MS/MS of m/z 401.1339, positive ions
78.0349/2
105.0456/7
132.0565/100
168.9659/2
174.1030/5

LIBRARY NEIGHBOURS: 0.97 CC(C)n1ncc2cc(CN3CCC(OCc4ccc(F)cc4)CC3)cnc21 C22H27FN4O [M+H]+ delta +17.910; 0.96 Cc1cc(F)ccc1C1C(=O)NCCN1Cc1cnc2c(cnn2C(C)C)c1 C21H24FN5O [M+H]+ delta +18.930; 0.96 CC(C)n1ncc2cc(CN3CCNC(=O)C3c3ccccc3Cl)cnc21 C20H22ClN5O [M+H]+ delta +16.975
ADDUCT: [M+H]+
FORMULA: C20H25BrN4
PRECURSOR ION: C20H26BrN4+
FRAGMENTS: 174.1030 C10H12N3+, 132.0565 C7H6N3+
SMILES: CC(C)n1ncc2cc(CNC(C)(C)Cc3ccc(Br)cc3)cnc21
INSTRUMENT: Bruker timsTOF Pro 2
COLLISION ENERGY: 60 eV
CCS: 194.9
